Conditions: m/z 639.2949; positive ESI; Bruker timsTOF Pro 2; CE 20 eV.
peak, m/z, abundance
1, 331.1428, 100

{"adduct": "[2M+Na]+", "formula": "C19H20N2O2"}
